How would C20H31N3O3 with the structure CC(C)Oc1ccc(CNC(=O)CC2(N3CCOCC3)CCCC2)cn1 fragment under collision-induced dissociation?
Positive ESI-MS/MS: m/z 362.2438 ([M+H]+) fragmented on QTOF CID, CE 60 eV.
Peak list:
80.050;79 "C5H6N+", 88.077;39 "C4H10NO+", 96.045;29 "C5H6NO+", 108.045;526 "C6H6NO+", 110.097;37 "C7H12N+", 151.051;54 "C7H7N2O2+", 154.123;1000 "C9H16NO+"
Ion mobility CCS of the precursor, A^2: 197.5
